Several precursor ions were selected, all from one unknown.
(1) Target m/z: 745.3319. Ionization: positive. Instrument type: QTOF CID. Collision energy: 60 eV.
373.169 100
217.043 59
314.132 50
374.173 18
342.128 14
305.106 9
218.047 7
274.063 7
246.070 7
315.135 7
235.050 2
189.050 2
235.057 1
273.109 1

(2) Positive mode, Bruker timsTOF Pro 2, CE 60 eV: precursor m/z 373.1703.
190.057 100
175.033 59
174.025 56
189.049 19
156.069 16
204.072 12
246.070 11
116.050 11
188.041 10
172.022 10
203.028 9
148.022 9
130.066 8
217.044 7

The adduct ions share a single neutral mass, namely 372.1623 from 745.3319 as [2M+H]+; 372.1630 from 373.1703 as [M+H]+.
Anyone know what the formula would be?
C19H24N4O2S
Which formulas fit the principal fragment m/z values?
from the [M+H]+ precursor, 190.057 C10H10N2S+, 189.049 C10H9N2S+, 175.033 C9H7N2S+, 174.025 C9H6N2S+, 156.069 C10H8N2+
Structure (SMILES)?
C=C(C)CCN(CC(=O)NC)C(=O)c1cccc(-n2ccnc2SC)c1
